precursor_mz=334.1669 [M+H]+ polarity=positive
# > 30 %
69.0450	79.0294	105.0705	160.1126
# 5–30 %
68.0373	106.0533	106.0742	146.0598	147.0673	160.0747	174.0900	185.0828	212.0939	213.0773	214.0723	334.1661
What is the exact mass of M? 333.1590. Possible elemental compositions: C13H24ClF4N3 (+0.4 ppm), C19H19N5O (+2.0 ppm), C9H25F2N7S2 (+4.6 ppm), C8H25ClFN9S (-9.0 ppm), C11H26ClF2N5S (+9.2 ppm); 36 CHNOPSFCl formulas within 10 ppm. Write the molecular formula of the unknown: C19H19N5O. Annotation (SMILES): Cc1cccc(CN(C(=O)c2ccc(-n3ccnc3)nn2)C2CC2)c1. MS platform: Bruker timsTOF Pro 2. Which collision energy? 40 eV. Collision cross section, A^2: 191.4.
